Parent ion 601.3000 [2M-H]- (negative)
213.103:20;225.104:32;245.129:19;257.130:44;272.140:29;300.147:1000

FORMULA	C15H19N5O2
PRECURSOR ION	C30H37N10O4-
GROUPS	amide; methoxy; benzene ring
SMILES	COCCC1(C(=O)Nc2ccc(Cc3nnn[nH]3)cc2)CC1
INSTRUMENT	Bruker timsTOF Pro 2
COLLISION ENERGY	stepped 20/40/60 eV
CCS	234.7
